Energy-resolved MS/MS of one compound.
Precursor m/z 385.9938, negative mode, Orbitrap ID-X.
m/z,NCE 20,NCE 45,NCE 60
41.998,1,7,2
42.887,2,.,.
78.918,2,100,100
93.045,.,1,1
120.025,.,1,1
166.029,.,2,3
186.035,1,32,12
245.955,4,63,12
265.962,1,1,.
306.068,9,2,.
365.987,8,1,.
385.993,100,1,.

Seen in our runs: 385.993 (C17H10BrFN3O2-) tops the low-energy scan, 78.918 (Br-) tops the high-energy scan.
{"adduct": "[M-H]-", "formula": "C17H11BrFN3O2", "smiles": "c1(F)cccc(Br)c1C(=O)c1c[nH]c(C(=O)Nc2cccnc2)c1", "name": "ERK5-IN-2"}
